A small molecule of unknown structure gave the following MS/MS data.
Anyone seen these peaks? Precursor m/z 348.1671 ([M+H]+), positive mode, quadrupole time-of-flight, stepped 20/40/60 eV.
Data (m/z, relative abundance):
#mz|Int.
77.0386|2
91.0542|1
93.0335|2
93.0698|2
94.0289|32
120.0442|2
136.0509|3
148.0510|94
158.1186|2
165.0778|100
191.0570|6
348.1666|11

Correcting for [M+H]+, the parent compound comes out at 348.1671 - 1.0073 = 347.1598 Da.
Formula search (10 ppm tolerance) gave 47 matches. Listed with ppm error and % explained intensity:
C16H21N5O4 +1.4 ppm, 100%
C14H18FN9O -5.8 ppm, 99%
C16H21F4N3O -6.5 ppm, 99%
Fragment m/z 158.1186 (C8H16NO2+) is derivable from C16H21N5O4 only; C14H18FN9O lacks the atoms for it.
Top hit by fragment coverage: C16H21N5O4 [+1.4 ppm, RDBE 9]
How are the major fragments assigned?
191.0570 C8H7N4O2+, loss of C8H15NO2
165.0778 C7H9N4O+, loss of C9H13NO3
148.0510 C7H6N3O+, loss of C9H16N2O3
94.0289 C5H4NO+, loss of C11H18N4O3
These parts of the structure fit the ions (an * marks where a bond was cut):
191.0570 *C(=O)NCc1nc(-c2ccco2)n[nH]1
165.0778 *NCc1nc(-c2ccco2)n[nH]1
148.0510 *Cc1nc(-c2ccco2)n[nH]1
With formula C16H21N5O4, the structure that explains the spectrum is O=C(NCc1nc(-c2ccco2)n[nH]1)NC1CC(O)C12CCOCC2.
